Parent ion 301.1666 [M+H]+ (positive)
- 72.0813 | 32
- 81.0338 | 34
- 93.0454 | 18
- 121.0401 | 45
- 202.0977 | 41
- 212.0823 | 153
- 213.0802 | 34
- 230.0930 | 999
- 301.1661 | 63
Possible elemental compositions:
C16H20N4O2 (+2.3 ppm), C15H25ClN2O2 (-3.8 ppm), C9H25FN6S2 (+9.0 ppm); 25 CHNOPSFCl formulas within 10 ppm
Suggest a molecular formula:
C16H20N4O2
Formula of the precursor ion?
C16H21N4O2+
Write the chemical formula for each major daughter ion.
230.0930 C12H12N3O2+; 212.0823 C12H10N3O+; 202.0977 C11H12N3O+; 121.0401 C6H5N2O+; 81.0338 C5H5O+; 72.0813 C4H10N+
Detected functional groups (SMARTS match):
amide; tertiary amine; pyrrolidine; furan
Inferred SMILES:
Cc1cnc(C(=O)NCC(c2ccco2)N2CCCC2)cn1
MS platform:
Bruker timsTOF Pro 2
Collision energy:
20 eV
CCS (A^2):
170.2
